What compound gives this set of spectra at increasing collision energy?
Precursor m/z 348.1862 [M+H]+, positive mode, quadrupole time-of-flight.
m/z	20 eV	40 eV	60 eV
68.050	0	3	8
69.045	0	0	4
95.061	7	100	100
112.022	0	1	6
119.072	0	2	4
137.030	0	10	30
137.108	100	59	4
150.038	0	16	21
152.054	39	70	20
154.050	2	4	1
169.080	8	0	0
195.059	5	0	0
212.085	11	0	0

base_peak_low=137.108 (C8H13N2+); base_peak_high=95.061 (C5H7N2+)
For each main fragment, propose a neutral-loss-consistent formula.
212.085 C9H14N3OS+, 152.054 C8H10NS+, 150.038 C8H8NS+, 137.108 C8H13N2+, 137.030 C7H7NS+, 95.061 C5H7N2+
Molecular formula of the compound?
C17H25N5OS
Inferred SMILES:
Cc1csc(C(NC(=O)NC(C)c2cnn(C(C)C)c2)C2CC2)n1
